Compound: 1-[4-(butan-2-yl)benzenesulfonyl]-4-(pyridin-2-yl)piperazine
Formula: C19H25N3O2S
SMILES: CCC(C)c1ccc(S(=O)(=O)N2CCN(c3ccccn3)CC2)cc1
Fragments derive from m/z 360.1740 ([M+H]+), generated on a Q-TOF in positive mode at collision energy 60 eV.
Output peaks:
[78.035]=31, [79.042]=6,
[80.050]=5, [91.055]=3,
[94.053]=4, [95.061]=100,
[105.071]=2, [107.061]=23,
[119.061]=10, [121.077]=21,
[133.077]=9
